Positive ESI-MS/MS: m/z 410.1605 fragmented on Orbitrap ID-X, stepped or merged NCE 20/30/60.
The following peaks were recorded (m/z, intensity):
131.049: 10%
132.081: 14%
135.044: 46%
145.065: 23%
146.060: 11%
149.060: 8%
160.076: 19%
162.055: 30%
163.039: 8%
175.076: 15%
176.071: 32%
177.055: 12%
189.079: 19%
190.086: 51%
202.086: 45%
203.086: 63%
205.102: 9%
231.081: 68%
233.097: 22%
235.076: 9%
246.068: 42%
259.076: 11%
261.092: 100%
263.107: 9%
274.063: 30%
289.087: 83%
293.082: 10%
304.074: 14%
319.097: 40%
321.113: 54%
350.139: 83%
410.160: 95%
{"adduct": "[M+H]+", "formula": "C23H23NO6", "class": "Benzophenanthridine alkaloids / Hexahydrobenzophenanthridine alkaloids", "smiles": "CC(=O)OC1Cc2cc3c(cc2C2N(C)Cc4c(ccc5c4OCO5)C12C)OCO3", "name": "Acetylcorynoline", "main_family": "Papaveraceae"}
